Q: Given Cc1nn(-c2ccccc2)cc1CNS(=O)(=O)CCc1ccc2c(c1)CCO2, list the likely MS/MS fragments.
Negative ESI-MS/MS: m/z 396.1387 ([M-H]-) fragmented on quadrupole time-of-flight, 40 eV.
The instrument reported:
data <- data.frame(mz_array = c(250.0649, 232.0547, 214.0445, 186.1035, 184.0880, 157.0773, 145.0767, 116.0497, 64.9711),
  intensity_array = c(78, 228, 23, 388, 49, 824, 1000, 60, 31),
  assignment = c("C11H12N3O2S-", "C11H10N3OS-", "C11H8N3S-", "C11H12N3-", "C11H10N3-", "C10H9N2-", "C9H9N2-", NA, "HO2S-"))
